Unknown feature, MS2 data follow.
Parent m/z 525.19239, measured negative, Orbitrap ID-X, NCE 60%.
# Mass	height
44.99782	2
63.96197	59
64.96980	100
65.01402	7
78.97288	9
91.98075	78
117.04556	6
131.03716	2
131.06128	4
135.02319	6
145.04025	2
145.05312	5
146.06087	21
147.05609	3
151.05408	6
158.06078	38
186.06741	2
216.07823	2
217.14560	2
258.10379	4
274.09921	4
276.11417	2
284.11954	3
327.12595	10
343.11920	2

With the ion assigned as [M+HCOO]-, the free molecule has mass 525.19239 - 44.9982 = 480.1942.
Only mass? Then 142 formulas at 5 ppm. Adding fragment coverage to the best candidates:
C20H33FN2O8S 0.0 ppm, 100%
C22H30F2N6S2 +0.1 ppm, 98%
C24H28N6O3S -0.4 ppm, 100%
C15H30FN10O3PS -0.6 ppm, 100%
C16H30ClFN10O2S -1.0 ppm, 98%
Equal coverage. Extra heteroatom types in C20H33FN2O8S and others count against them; C24H28N6O3S stands (-0.4 ppm, RDBE 14).
Peak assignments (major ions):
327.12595 C20H15N4O-, loss of C5H14N2O4S
146.06087 C9H8NO-, loss of C16H21N5O4S
91.98075 CH2NO2S-, loss of C24H27N5O3
78.97288 HNO2S-, loss of C25H28N5O3
65.01402 C3HN2-, loss of C22H28N4O5S
64.96980 HO2S-, loss of C25H28N6O3
63.96197 O2S-, loss of C25H29N6O3
Which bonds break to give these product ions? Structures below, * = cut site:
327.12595 *Cc1cccc(Nc2nccc(Oc3ccc4[nH]c(C)cc4c3)n2)c1
146.06087 *Oc1ccc2[nH]c(C)cc2c1
78.97288 *NS(*)(=O)=O
The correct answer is Sulfatinib, C24H28N6O3S, SMILES c1ccc(CS(=O)(=O)NCCN(C)C)cc1Nc1nccc(Oc2ccc3[nH]c(C)cc3c2)n1.
